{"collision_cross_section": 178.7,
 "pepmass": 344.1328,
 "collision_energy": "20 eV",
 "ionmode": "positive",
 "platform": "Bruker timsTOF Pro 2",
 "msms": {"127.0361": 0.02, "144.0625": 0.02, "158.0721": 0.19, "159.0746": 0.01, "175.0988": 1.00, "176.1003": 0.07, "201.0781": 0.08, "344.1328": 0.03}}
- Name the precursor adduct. [M+H]+
- Looking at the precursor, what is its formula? C17H16F2N5O+
- Major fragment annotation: 201.0781 C10H9N4O+
- If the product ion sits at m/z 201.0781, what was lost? C7H7F2N
- Top-ranked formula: C17H15F2N5O
- What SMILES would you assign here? O=C(NCc1nc(-c2ccccc2)n[nH]1)NCc1cc(F)ccc1F
